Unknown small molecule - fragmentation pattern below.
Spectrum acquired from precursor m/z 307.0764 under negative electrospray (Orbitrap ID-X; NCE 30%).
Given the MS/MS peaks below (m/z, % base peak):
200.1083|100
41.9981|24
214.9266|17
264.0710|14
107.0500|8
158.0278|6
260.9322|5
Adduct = [M-H]-
Formula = C14H16N2O4S
Smiles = CN1C(=O)NC2c3ccccc3OC13CCCS(=O)(=O)C23
